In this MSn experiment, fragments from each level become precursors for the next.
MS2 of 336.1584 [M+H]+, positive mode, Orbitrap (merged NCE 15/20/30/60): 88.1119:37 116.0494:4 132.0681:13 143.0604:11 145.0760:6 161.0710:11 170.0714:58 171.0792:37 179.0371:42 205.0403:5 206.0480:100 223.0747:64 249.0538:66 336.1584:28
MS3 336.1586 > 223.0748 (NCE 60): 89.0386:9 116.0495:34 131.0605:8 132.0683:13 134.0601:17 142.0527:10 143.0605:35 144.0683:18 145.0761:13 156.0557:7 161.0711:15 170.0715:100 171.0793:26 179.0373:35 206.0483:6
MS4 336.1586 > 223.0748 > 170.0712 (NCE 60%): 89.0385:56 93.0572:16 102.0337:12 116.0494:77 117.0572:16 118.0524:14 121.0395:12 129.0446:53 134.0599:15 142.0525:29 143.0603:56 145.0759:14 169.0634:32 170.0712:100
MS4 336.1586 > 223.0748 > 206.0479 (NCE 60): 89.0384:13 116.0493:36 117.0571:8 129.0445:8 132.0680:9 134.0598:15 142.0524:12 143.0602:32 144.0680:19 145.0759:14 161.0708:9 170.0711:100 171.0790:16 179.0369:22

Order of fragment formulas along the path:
C16H23ClN5O+ -(C6H11NO)-> C10H12ClN4+ -(ClH4N)-> C10H8N3+
C16H23ClN5O+ -(C6H11NO)-> C10H12ClN4+ -(H3N)-> C10H9ClN3+
Formula: C16H22ClN5O
Smiles: Cc1ccc(CNC(=O)NCC(C)(C)C)c(-n2cc(Cl)cn2)n1
